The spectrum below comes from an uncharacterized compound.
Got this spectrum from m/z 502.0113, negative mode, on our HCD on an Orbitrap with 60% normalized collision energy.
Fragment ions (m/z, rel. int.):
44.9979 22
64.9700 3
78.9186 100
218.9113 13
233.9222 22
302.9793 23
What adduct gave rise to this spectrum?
[M+HCOO]-
Fragment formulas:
233.9222 C6H5BrNO2S-; 218.9113 C6H4BrO2S-; 78.9186 Br-
What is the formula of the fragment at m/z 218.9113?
C6H4BrO2S-
What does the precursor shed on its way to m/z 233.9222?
C12H16N2O3S
What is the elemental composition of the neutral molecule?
C17H20BrN3O3S2
Rings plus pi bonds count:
9
Compound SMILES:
CC(NC(=O)N1CCN(S(=O)(=O)c2cccc(Br)c2)CC1)c1cccs1
